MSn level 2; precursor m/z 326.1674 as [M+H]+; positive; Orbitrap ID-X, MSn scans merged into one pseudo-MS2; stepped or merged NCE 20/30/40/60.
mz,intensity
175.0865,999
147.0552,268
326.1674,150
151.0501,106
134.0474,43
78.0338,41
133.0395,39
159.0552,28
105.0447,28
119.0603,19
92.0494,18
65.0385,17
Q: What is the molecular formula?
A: C16H21F2N3O2
Q: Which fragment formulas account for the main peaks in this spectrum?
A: 175.0865 C10H11N2O+, 151.0501 C7H7N2O2+, 147.0552 C8H7N2O+, 134.0474 C7H6N2O+, 78.0338 C5H4N+
Q: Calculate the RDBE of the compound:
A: 7
Q: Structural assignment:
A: O=C(Nc1cnc2c(c1)CCCC2)N1CCC(F)(F)C(CO)C1
